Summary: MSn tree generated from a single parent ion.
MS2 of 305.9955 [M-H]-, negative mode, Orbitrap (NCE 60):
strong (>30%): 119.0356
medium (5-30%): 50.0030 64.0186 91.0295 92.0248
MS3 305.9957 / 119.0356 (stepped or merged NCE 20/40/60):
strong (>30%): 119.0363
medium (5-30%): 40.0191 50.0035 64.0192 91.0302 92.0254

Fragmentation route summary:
C12H6Cl2N5O-, minus C7H3Cl2NO gives C5H3N4-
Q: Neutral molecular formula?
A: C12H7Cl2N5O
Q: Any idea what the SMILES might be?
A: O=C(Nc1ccc(Cl)c(Cl)c1)c1ccc2nncn2n1
Q: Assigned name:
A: N-(3,4-dichlorophenyl)-[1,2,4]triazolo[4,3-b]pyridazine-6-carboxamide
